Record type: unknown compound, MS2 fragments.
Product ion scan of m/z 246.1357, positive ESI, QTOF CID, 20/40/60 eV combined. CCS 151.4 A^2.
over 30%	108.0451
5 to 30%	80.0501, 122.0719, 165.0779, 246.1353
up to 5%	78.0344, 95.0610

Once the [M+H]+ adduct is accounted for, M = 246.1357 - 1.0073 = 245.1284 Da.
Q: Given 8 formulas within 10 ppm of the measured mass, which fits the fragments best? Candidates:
C9H16FN5O2 -1.5 ppm, 100%
C12H15N5O +3.1 ppm, 100%
C10H20N3O2P -3.6 ppm, 100%
C11H20ClN3O -4.4 ppm, 22%
C6H17F2N5O3 -6.2 ppm, 84%
Equal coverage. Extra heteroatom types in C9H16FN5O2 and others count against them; C12H15N5O stands (+3.1 ppm, RDBE 8).
Given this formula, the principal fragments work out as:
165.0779 C7H9N4O+, loss of C5H7N
122.0719 C6H8N3+, loss of C6H8N2O
108.0451 C6H6NO+, loss of C6H10N4
80.0501 C5H6N+, loss of C7H10N4O
Our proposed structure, Cn1cccc1C(=O)N1CCCC1c1ncn[nH]1, matches the formula C12H15N5O.
